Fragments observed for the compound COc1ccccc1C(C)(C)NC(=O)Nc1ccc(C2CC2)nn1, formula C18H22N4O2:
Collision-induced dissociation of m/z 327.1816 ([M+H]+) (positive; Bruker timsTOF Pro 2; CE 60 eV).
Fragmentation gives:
77.039	9
79.030	6
80.051	5
91.055	100
92.050	12
107.052	6
108.057	6
109.065	4
109.077	7
115.055	8
119.049	5
119.061	11
121.066	63
136.087	29
149.098	5
162.068	6
